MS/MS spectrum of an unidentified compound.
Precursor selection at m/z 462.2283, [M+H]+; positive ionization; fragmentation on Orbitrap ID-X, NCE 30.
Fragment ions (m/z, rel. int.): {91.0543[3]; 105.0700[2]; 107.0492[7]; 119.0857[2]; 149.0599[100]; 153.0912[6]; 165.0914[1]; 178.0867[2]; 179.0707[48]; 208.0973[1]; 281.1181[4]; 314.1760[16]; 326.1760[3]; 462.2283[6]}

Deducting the [M+H]+ adduct from the precursor gives 462.2283 - 1.0073 = 461.2210 Da.
A 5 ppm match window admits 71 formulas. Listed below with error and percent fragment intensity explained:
C21H31N7O3S +0.2 ppm, 100%
C25H32FNO6 -0.7 ppm, 100%
C20H33ClFN5O4 +1.1 ppm, 100%
C28H31NO5 +1.7 ppm, 100%
Fragment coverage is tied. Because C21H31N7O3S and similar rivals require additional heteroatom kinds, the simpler C28H31NO5 is chosen (+1.7 ppm; RDBE 14).
How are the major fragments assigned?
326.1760 C20H24NO3+, loss of C8H8O2
314.1760 C19H24NO3+, loss of C9H8O2
281.1181 C18H17O3+, loss of C10H15NO2
179.0707 C10H11O3+, loss of C18H21NO2
153.0912 C9H13O2+, loss of C19H19NO3
149.0599 C9H9O2+, loss of C19H23NO3
107.0492 C7H7O+, loss of C21H25NO4
Fragment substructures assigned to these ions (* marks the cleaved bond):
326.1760 *CN(CCCc1ccccc1)C(=O)c1cc(OC)c(C)c(OC)c1
314.1760 *N(CCCc1ccccc1)C(=O)c1cc(OC)c(C)c(OC)c1
179.0707 *C(=O)c1cc(OC)c(C)c(OC)c1
153.0912 *c1cc(OC)c(C)c(OC)c1
Note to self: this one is COc1cc(C(=O)N(CCCc2ccccc2)Cc2ccc(CC(=O)O)cc2)cc(OC)c1C, C28H31NO5.
